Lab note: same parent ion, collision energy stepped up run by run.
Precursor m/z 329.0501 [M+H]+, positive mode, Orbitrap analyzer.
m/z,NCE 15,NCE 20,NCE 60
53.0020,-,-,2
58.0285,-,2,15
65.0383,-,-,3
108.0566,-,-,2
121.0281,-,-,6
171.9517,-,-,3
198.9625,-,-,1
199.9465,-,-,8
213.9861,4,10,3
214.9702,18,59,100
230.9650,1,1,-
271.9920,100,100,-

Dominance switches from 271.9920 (C10H11BrNO3+) to 214.9702 (C8H8BrO2+) across the collision energy range.
- Fragmentation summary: 271.9920 C10H11BrNO3+, 214.9702 C8H8BrO2+, 213.9861 C8H9BrNO+, 58.0285 C2H4NO+
- Formula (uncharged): C13H17BrN2O3
- Best-matching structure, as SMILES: c1(CNC2CC2)cc(Br)c(OCC(N)=O)c(OC)c1
